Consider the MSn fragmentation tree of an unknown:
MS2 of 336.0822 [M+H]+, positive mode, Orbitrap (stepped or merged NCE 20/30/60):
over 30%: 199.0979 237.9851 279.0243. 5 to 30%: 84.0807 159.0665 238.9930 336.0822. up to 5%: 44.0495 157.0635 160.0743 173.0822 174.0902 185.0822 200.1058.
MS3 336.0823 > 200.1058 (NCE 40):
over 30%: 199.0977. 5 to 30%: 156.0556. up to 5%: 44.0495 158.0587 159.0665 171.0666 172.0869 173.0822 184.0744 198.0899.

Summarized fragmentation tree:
C14H19BrN5+ -(C3H7BrN)-> C11H12N4+
1. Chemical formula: C14H18BrN5
2. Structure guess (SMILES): C1CC1n1cc(Br)c2c(N3CCN(C)CC3)ncnc21
